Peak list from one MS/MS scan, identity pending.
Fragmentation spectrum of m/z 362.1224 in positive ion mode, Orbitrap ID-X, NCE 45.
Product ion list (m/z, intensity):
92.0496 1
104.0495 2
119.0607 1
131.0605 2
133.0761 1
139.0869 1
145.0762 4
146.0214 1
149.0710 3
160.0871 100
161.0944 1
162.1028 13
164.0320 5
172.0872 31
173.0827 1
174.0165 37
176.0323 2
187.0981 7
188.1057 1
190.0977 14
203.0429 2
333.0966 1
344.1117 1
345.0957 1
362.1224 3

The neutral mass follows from [M+H]+ as 362.1224 - 1.0073 = 361.1151 Da.
45 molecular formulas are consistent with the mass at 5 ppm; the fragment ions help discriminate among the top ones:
C12H20N5O6P 0.0 ppm, 100%
C17H14F3N5O +0.2 ppm, 100%
C11H16FN7O6 +1.4 ppm, 100%
Coverage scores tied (C17H14F3N5O, C12H20N5O6P); formula set to C17H14F3N5O (+0.2 ppm, RDBE 12).
Explaining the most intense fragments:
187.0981 C10H11N4+, loss of C7H4F3NO
174.0165 C7H3F3NO+, loss of C10H12N4
172.0872 C10H10N3+, loss of C7H5F3N2O
162.1028 C9H12N3+, loss of C8H3F3N2O
160.0871 C9H10N3+, loss of C8H5F3N2O
Portions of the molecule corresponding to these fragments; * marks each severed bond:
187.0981 *N1CCc2c(cnc3cc(C)nn23)C1
174.0165 *C(=O)c1ccc(C(F)(F)F)nc1
172.0872 *CCc1c(C*)cnc2cc(C)nn12
The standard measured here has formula C17H14F3N5O and structure FC(F)(F)c1ccc(C(=O)N2CCc3c(cnc4cc(C)nn34)C2)cn1.
Some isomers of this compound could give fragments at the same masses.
